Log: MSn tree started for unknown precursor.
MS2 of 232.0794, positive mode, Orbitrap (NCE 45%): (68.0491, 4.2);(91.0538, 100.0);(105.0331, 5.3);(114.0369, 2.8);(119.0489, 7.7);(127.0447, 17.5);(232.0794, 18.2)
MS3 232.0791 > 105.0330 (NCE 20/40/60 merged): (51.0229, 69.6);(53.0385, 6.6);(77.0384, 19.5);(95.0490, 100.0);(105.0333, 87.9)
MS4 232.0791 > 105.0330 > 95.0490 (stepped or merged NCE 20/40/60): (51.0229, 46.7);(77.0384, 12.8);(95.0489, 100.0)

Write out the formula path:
C13H14NOS+ -(C6H9NS)-> C7H5O+
What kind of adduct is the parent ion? [M]+. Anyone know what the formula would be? C13H14NOS+. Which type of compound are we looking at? Organooxygen compounds / Carbonyl compounds. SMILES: Cc1sc[n+](CC(=O)c2ccccc2)c1C. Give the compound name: Alagebrium.
